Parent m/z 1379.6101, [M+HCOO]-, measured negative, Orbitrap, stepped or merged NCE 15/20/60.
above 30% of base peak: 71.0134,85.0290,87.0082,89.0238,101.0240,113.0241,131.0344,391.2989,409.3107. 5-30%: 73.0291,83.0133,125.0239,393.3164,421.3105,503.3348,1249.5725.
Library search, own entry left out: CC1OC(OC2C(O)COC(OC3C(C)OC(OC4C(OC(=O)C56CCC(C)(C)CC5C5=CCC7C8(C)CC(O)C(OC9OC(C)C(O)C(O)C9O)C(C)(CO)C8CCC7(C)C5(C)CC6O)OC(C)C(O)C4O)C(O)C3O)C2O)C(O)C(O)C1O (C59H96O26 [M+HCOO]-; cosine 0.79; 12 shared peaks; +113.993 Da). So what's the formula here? C63H98O30. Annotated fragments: 89.0238 C3H5O3-; 85.0290 C4H5O2-; 71.0134 C3H3O2-. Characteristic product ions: 113.0241 = hexuronic-acid or hexose ring fragment. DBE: 15. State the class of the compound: Triterpenoids. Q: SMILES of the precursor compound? CC1OC2OC3C(OCC(O)C3O)OC(=O)C34CCC(C)(C)CC3C3=CCC5C6(C)CC(O)C(OC7OC(CO)C(O)C(O)C7OC7OCC(OC(=O)CC(C)(O)CC(=O)OC1C(OC1OCC(O)C(O)C1O)C2O)C(O)C7O)C(C)(CO)C6CCC5(C)C3(C)CC4O. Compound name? Tubeimoside II.
